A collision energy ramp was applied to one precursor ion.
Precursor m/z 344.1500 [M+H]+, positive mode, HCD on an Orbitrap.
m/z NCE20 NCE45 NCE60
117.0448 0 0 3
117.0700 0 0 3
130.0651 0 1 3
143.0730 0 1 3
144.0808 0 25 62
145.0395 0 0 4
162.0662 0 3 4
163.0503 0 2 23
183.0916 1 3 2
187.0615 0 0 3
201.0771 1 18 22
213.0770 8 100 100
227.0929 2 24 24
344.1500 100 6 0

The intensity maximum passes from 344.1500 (C20H18N5O+) at low energy to 213.0770 (C11H9N4O+) at high energy.
Q: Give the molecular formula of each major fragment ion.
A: 227.0929 C12H11N4O+, 213.0770 C11H9N4O+, 201.0771 C10H9N4O+, 144.0808 C10H10N+
Q: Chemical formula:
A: C20H17N5O
Q: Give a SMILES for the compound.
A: n12nc(CCCc3c[nH]c4ccccc34)nc1nccc2-c1ccco1
